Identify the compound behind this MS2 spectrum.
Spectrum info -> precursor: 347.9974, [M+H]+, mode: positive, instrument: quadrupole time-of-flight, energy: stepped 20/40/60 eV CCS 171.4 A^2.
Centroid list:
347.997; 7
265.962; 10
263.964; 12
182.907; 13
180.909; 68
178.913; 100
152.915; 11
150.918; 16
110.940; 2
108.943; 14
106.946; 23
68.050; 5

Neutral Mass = 346.9898
Precursor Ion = C12H12Cl2N3O3S+
Fragments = 263.964 C9H8Cl2NO2S+; 178.913 C5HCl2OS+; 150.918 C4HCl2S+
Formula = C12H11Cl2N3O3S
Rdbe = 8
Groups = amide, alcohol, pyrrolidine, thiophene, aryl chloride
Smiles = Cc1noc(C2CC(O)CN2C(=O)c2cc(Cl)sc2Cl)n1
